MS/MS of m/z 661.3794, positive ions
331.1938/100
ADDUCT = [2M+H]+
FORMULA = C18H23FN4O
INSTRUMENT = Bruker timsTOF Pro 2
COLLISION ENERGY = 40 eV
CCS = 259.8
